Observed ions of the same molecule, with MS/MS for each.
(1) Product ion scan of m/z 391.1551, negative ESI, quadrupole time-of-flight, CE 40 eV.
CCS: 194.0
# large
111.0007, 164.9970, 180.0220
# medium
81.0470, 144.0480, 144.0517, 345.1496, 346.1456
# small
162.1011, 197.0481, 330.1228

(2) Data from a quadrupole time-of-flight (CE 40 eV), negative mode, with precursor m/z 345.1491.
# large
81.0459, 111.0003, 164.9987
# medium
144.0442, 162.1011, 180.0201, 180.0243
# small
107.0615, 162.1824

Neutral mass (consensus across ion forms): 346.1569 from 391.1551 as [M+HCOO]-, 346.1564 from 345.1491 as [M-H]-
- What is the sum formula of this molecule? C18H23ClN4O
- Give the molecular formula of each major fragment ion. from the [M-H]- precursor, 144.0442 C9H6NO-, 111.0003 C6H4Cl-, 107.0615 C6H7N2-, 81.0459 C4H5N2-
- Structure, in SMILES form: CC(NC(=O)N1CCC(c2cncn2C)CC1)c1ccc(Cl)cc1
